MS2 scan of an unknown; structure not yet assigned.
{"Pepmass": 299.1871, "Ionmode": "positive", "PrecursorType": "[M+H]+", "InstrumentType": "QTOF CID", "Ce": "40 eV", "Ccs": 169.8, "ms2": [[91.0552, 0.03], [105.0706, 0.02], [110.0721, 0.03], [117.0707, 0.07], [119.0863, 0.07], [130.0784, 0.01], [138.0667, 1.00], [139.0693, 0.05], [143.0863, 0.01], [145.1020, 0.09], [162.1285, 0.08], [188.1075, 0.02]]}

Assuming [M+H]+, what neutral mass results? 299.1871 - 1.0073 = 298.1798 Da.
Candidate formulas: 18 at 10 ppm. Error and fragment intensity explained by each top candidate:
C17H22N4O +1.6 ppm, 97%
C14H23FN4O2 -2.3 ppm, 94%
C15H27N2O2P -4.0 ppm, 24%
C10H19FN10 +6.7 ppm, 28%
C14H26N4OS -9.8 ppm, 94%
C17H22N4O explains the most fragment signal, so it is taken as the formula (+1.6 ppm, 9 rings plus double bonds).
How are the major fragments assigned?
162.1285 C11H16N+, loss of C6H7N3O
145.1020 C11H13+, loss of C6H10N4O
138.0667 C6H8N3O+, loss of C11H15N
119.0863 C9H11+, loss of C8H12N4O
117.0707 C9H9+, loss of C8H14N4O
110.0721 C5H8N3+, loss of C12H15NO
Substructures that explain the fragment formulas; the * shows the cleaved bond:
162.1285 *N1CCCc2ccccc2CC1
145.1020 *CCCc1ccccc1CC*
138.0667 *C(=O)Nc1cc(C)nn1C
110.0721 *Nc1cc(C)nn1C
Verdict: Cc1cc(NC(=O)N2CCCc3ccccc3CC2)n(C)n1 (formula C17H22N4O).
